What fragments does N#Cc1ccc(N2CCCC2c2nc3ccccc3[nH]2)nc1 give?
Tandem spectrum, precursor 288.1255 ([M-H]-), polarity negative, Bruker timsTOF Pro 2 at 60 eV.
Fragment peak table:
91.0310, 13 <C5H3N2->; 116.0382, 3 <C7H4N2->; 117.0458, 10 <C7H5N2->; 118.0411, 12 <C6H4N3->; 130.0538, 44 <C8H6N2->; 131.0616, 31 <C8H7N2->; 141.0455, 14 <C9H5N2->; 155.0616, 13 <C10H7N2->; 156.0700, 26 <C10H8N2->; 157.0777, 100 <C10H9N2->
